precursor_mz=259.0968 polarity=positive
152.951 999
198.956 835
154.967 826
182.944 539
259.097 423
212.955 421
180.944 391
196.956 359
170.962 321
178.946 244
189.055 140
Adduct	[M+H-2H2O]+
Formula	C15H18O6
Instrument	Orbitrap ID-X
Collision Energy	20% (normalized)
